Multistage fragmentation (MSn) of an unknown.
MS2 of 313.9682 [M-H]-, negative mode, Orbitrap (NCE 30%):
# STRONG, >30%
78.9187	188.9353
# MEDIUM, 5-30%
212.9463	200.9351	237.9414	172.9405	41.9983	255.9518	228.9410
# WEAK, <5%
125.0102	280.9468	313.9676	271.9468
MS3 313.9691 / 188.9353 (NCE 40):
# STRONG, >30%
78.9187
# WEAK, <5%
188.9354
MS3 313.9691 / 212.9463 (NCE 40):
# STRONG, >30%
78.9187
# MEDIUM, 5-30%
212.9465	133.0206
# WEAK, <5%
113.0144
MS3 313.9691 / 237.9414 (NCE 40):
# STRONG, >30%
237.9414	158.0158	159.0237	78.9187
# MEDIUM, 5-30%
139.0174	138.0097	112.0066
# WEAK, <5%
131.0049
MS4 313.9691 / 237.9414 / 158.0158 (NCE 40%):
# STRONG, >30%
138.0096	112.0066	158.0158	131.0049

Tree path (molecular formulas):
C9H6BrFN5O2-, minus C2H3N3O2 gives C7H3BrFN2-
C9H6BrFN5O2-, minus CH4N2O2 gives C8H2BrFN3-
What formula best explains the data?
C9H7BrFN5O2
Annotation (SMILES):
ONC(=Nc1ccc(F)c(Br)c1)c1nonc1N
Structure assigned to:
IDO-IN-1
